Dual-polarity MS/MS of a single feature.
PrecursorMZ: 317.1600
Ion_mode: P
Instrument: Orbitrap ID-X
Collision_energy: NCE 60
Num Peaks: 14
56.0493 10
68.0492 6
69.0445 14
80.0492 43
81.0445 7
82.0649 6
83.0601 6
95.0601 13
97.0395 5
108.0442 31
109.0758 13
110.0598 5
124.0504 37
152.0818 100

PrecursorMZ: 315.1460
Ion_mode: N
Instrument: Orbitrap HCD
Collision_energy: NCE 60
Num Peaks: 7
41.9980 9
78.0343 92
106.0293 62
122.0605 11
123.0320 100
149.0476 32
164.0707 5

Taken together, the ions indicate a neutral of 316.1527 from 317.1600 as [M+H]+; 316.1533 from 315.1460 as [M-H]-.
{"formula": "C16H20N4O3", "fragments": "from the [M+H]+ precursor, 152.0818 C7H10N3O+; 124.0504 C5H6N3O+; 108.0442 C6H6NO+; 95.0601 C5H7N2+; 80.0492 C5H6N+", "smiles": "CCc1nn(C)cc1NC(=O)Nc1ccc2c(c1)OC(C)(C)O2", "name": "1-(2,2-dimethyl-1,3-dioxaindan-5-yl)-3-(3-ethyl-1-methyl-1H-pyrazol-4-yl)urea"}
